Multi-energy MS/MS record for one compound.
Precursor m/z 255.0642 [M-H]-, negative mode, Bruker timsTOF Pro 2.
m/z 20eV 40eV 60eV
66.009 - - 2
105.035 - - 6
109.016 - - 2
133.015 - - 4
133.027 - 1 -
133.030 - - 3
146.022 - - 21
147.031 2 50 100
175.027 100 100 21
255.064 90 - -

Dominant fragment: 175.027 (C7H3N4O2-) at low energy, 147.031 (C6H3N4O-) at high energy.
Main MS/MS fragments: 175.027 C7H3N4O2-; 147.031 C6H3N4O-. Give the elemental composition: C11H8N6O2. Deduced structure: O=C(Nc1nnc(-c2ccco2)[nH]1)c1cnccn1.
